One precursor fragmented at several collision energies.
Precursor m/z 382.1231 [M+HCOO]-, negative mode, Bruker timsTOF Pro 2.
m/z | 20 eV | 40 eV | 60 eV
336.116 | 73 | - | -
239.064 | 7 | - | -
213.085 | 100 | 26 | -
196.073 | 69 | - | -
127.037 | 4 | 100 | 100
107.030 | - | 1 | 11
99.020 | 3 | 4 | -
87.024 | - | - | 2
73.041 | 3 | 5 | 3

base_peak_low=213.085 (C10H11F2N2O-); base_peak_high=127.037 (C7H5F2-)
{"fragments": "336.116 C16H16F2N3O3-; 213.085 C10H11F2N2O-; 196.073 C8H10N3O3-; 127.037 C7H5F2-; 107.030 C7H4F-", "formula": "C16H17F2N3O3", "smiles": "O=C(CNC(=O)NCc1ccco1)NCCc1cc(F)cc(F)c1"}
